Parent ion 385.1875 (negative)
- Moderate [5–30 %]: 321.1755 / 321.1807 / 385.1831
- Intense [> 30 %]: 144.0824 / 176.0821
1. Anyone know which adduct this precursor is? [M+HCOO]-
2. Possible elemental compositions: C19H24N4O2 (-1.8 ppm), C13H30Cl2N6 (-4.7 ppm), C9H25FN10OS (-7.2 ppm), C18H29ClN2O2 (-7.2 ppm), C13H26F2N4O4 (-8.6 ppm); 36 CHNOPSFCl formulas within 10 ppm
3. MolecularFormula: C19H24N4O2
4. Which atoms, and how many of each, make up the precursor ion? C20H25N4O4-
5. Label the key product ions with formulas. 176.0821 C9H10N3O-; 144.0824 C10H10N-
6. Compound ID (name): N-{[2-(dimethylamino)pyridin-3-yl]methyl}-1-(hydroxymethyl)-1,2,3,4-tetrahydroisoquinoline-2-carboxamide
7. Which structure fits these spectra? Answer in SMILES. CN(C)c1ncccc1CNC(=O)N1CCc2ccccc2C1CO
8. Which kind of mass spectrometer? Bruker timsTOF Pro 2
9. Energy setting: 20/40 eV combined
10. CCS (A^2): 196.8
